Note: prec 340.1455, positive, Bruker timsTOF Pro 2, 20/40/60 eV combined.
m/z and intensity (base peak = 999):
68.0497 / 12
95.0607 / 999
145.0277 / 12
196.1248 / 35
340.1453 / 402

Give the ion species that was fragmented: [M+H]+. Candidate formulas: C14H19ClFN7 (+2.3 ppm), C22H17N3O (+3.1 ppm), C14H21N5O3S (+5.1 ppm), C13H20F3N3O4 (-7.0 ppm), C16H22ClN3O3 (+9.6 ppm); 48 CHNOPSFCl formulas within 10 ppm. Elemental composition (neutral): C14H19ClFN7. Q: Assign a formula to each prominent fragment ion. 196.1248 C10H15FN3+; 95.0607 C5H7N2+. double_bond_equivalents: 8. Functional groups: tertiary amine; pyrrolidine; pyrazole; pyrimidine; aryl chloride. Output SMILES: Cn1nccc1CN1CC(F)CC1CNc1ncnc(N)c1Cl.
